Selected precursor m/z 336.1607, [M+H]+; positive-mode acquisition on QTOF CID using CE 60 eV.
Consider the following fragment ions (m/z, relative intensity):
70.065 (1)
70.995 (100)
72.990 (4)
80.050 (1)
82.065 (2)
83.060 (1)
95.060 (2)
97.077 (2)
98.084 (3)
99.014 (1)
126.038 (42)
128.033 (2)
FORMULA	C14H21N7OS
SMILES	CCc1nc(CN2CCCN(C(=O)Cn3cnnn3)CC2)cs1
